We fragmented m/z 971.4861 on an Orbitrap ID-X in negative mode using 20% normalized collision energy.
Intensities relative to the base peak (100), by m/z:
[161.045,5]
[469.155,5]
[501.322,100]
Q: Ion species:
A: [M-H]-
Q: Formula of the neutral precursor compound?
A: C48H76O20
Q: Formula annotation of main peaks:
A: 501.322 C30H45O6-; 469.155 C18H29O14-
Q: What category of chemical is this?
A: Steroids and steroid derivatives
Q: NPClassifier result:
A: Terpenoids; Triterpenoids; Lupane triterpenoids
Q: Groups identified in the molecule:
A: carboxylic acid, ester, alcohol, glycoside, steroid-type tetracycle
Q: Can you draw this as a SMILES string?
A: C=C(C)C1CCC2(C(=O)OC3OC(COC4OC(CO)C(OC5OC(C)C(O)C(O)C5O)C(O)C4O)C(O)C(O)C3O)CCC3(C)C(CC(O)C4C5(C)C(CC(=O)O)OC(C)(C)C5CCC43C)C12
Q: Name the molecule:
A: Isochiisanoside
Q: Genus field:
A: Eleutherococcus
